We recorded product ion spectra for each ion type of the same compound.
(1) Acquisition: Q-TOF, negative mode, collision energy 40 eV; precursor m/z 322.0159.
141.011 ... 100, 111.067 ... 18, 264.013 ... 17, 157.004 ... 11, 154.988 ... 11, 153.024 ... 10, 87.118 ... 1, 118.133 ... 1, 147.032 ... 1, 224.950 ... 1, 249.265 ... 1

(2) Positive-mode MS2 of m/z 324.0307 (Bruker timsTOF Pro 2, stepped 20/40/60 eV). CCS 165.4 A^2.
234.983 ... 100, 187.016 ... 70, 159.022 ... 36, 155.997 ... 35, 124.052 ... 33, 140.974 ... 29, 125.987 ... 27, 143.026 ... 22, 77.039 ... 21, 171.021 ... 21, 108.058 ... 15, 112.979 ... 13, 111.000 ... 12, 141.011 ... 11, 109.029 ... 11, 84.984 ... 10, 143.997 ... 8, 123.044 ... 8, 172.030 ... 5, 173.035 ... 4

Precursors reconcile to 323.0232 from 322.0159 as [M-H]-, 323.0234 from 324.0307 as [M+H]+.
Elemental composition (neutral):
C11H14ClNO6S
Write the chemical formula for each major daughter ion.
from the [M-H]- precursor, 141.011 C7H6ClO-
Structure, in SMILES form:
COc1cc(OC)c(S(=O)(=O)N(C)CC(=O)O)cc1Cl
Any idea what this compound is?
2-(N-methyl-5-chloro-2,4-dimethoxybenzenesulfonamido)acetic acid
